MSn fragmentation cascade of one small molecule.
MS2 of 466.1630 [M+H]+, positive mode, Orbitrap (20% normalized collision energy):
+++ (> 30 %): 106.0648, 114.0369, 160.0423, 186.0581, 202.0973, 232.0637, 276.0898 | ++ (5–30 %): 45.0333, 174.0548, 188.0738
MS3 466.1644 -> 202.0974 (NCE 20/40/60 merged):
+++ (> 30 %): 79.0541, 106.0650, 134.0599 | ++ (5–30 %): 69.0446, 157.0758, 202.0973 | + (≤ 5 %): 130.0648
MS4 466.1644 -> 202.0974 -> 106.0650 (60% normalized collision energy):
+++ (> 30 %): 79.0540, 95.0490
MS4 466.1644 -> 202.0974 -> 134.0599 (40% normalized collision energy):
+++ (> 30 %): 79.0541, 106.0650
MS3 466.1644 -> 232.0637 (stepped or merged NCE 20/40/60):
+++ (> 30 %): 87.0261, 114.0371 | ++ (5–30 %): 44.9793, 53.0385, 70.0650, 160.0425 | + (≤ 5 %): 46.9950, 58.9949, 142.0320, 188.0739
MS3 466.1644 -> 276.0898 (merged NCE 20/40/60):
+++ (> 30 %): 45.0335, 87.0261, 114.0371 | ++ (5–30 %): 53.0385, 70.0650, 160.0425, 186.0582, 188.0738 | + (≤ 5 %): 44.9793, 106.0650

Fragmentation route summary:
C21H28N3O7S+ -(C10H16O6S)-> C11H12N3O+ -(C4H4N2O)-> C7H8N+
C21H28N3O7S+ -(C10H16O6S)-> C11H12N3O+ -(C3H4N2)-> C8H8NO+
C21H28N3O7S+ -(C12H14N2O3)-> C9H14NO4S+
C21H28N3O7S+ -(C10H10N2O2)-> C11H18NO5S+
Which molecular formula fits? C21H27N3O7S. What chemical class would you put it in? Lactams / Beta lactams. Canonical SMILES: N12C(=O)C(NC(=O)C(N)c3ccccc3)C1SC(C)(C)C2C(=O)OC(C)OC(=O)OCC. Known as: bacampicillin.
